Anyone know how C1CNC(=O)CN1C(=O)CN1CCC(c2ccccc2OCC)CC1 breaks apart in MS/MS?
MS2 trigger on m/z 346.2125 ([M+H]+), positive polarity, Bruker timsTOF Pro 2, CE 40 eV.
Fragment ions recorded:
70.067 0.09 [C4H8N+]; 91.055 0.05 [C7H7+]; 133.065 0.03 [C9H9O+]; 135.081 0.03 [C9H11O+]; 147.081 0.17 [C10H11O+]
175.112 0.06 [C12H15O+]; 218.155 1.00 [C14H20NO+]; 346.213 0.03 [C19H28N3O3+]
